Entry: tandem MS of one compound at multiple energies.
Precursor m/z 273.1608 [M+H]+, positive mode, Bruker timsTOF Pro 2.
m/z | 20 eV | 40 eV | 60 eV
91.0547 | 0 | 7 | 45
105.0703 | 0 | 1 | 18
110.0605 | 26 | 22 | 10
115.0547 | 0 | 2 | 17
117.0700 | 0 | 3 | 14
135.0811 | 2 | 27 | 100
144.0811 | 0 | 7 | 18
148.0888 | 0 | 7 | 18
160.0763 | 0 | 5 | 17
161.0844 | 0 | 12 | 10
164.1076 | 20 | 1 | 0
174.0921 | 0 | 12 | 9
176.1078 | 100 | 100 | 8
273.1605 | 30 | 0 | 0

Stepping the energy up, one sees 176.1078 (C11H14NO+) lose its lead to 135.0811 (C9H11O+).
Question: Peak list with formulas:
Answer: 176.1078 C11H14NO+; 174.0921 C11H12NO+; 164.1076 C10H14NO+; 161.0844 C10H11NO+; 160.0763 C10H10NO+; 148.0888 C10H12O+; 144.0811 C10H10N+; 135.0811 C9H11O+
Question: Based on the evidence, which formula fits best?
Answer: C16H20N2O2
Question: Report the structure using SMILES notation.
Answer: Cc1nc(CN2CCc3ccc(OC)cc3C2)oc1C
